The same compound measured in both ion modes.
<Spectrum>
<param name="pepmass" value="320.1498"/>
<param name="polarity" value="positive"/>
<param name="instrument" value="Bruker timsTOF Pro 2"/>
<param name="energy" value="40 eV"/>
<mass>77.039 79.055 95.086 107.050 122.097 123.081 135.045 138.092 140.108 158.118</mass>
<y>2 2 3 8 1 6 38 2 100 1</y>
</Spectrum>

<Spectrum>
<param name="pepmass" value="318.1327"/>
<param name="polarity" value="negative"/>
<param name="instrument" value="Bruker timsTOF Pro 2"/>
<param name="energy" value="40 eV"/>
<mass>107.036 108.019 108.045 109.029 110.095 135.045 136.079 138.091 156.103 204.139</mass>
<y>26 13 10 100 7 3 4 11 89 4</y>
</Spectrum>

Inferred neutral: 319.1425 from 320.1498 as [M+H]+, 319.1400 from 318.1327 as [M-H]-
Formula: C17H21NO5
Fragments: from the [M-H]- precursor, 156.103 C8H14NO2-, 138.091 C8H12NO-, 109.029 C6H5O2-, 108.045 C6H6NO-, 108.019 C6H4O2-
Smiles: O=C(O)CCC1CCCCN1C(=O)C1COc2ccccc2O1
